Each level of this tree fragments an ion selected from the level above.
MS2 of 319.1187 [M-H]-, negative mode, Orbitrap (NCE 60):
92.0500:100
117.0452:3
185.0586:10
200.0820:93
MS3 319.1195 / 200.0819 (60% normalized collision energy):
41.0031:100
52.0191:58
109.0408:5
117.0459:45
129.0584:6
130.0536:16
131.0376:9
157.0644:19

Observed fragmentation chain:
C18H15N4O2-, minus C7H5NO gives C11H10N3O-
Proposed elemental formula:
C18H16N4O2
Please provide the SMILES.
Cn1nc(-c2cccc(NC(=O)Nc3ccccc3)c2)ccc1=O
